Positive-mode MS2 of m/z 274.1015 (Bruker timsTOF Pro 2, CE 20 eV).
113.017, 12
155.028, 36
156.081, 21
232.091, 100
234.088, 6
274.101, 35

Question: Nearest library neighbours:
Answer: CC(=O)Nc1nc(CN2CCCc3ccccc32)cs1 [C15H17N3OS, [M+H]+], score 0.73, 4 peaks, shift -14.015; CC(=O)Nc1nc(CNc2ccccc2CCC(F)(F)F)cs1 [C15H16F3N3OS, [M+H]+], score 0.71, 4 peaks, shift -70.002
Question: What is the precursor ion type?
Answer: [M+H-CH3OH]+
Question: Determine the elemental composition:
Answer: C15H19N3O2S
Question: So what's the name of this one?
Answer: N-[4-({[3-(1-methoxyethyl)phenyl]amino}methyl)-1,3-thiazol-2-yl]acetamide
Question: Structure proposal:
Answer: COC(C)c1cccc(NCc2csc(NC(C)=O)n2)c1
